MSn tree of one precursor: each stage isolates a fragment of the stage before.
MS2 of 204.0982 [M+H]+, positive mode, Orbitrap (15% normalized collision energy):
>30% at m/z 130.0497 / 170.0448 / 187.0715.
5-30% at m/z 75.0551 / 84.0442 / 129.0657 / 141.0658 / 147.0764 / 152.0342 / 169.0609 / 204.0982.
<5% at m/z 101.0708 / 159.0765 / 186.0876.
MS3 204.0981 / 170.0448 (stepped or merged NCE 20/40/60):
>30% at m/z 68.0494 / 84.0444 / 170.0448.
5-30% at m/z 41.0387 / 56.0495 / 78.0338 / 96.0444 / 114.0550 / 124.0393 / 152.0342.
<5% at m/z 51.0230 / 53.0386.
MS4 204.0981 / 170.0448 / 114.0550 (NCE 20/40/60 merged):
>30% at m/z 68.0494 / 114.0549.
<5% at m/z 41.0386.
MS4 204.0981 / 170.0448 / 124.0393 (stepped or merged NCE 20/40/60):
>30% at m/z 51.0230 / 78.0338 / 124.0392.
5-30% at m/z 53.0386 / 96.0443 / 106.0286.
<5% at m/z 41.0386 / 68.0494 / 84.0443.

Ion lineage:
C7H14N3O4+, minus H6N2 gives C7H8NO4+, minus C2O2 gives C5H8NO2+
C7H14N3O4+, minus H6N2 gives C7H8NO4+, minus CH2O2 gives C6H6NO2+
Q: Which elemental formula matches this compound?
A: C7H13N3O4
Q: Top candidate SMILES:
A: NCC(=O)NC(CCC(N)=O)C(=O)O
Q: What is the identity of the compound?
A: Glycyl-l-glutamine
